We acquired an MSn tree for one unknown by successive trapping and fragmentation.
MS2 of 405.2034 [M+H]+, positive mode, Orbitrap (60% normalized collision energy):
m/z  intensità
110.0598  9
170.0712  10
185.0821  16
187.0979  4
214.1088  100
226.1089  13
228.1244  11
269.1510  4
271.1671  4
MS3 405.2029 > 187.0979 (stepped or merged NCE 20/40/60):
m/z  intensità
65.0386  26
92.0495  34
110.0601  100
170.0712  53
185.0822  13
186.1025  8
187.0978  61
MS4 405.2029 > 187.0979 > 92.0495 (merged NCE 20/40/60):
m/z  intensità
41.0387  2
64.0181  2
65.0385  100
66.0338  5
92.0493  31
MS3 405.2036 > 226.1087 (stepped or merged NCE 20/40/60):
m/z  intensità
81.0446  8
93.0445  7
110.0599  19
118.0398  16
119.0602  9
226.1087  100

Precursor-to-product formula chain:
C22H25N6O2+ -(C12H14N2O2)-> C10H11N4+ -(C4H5N3)-> C6H6N+
C22H25N6O2+ -(C10H13NO2)-> C12H12N5+
Formula	C22H24N6O2
Smiles	Cc1ccnc(Nc2ccc(N3CCN(C(=O)COc4ccccc4)CC3)nn2)c1
